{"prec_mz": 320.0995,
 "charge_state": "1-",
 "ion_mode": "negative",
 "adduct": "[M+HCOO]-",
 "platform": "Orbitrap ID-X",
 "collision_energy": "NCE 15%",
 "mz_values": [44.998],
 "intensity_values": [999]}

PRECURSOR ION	C13H14N5O5-
FORMULA	C12H13N5O3
CLASS	Purines and purine derivatives
SMILES	OCC1OC(n2cnc3c2ncn2ccnc32)CC1O
NAME	Ethenodeoxyadenosine
